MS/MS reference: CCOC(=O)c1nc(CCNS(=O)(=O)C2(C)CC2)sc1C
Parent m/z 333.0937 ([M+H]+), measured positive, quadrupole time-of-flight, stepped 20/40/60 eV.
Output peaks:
strong (>30%): 287.0532 [C11H15N2O3S2+] 333.0941 [C13H21N2O4S2+]
medium (5-30%): 194.0647 305.0634 [C11H17N2O4S2+] 140.0174 [C6H6NOS+] 152.0178 [C7H6NOS+] 214.9954 [C7H7N2O2S2+]
weak (<5%): 151.0460 [C8H9NS+]
CCS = 171.6
